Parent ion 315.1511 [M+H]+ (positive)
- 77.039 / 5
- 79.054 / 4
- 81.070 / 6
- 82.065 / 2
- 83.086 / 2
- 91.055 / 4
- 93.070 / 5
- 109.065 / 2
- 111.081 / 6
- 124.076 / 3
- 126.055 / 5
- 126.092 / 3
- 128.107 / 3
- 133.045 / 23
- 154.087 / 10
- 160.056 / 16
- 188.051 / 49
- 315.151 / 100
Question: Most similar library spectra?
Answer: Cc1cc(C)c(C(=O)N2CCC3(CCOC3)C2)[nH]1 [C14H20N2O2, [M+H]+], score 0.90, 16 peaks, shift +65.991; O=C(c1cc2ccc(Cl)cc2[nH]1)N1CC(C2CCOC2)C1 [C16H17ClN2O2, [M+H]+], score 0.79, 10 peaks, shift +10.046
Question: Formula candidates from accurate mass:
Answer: C18H19FN2O2 (+2.4 ppm), C16H24FO3P (-2.8 ppm), C11H16F2N8O (+7.4 ppm); 40 CHNOPSFCl formulas within 10 ppm
Question: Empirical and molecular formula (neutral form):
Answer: C18H19FN2O2
Question: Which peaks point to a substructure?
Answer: 77.039 = phenyl
Question: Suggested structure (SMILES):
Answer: O=C(c1c[nH]cc1-c1ccc(F)cc1)N1CCC2(CCOC2)C1
Question: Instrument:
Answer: Bruker timsTOF Pro 2
Question: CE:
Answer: 20/40/60 eV combined
Question: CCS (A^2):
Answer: 175.0
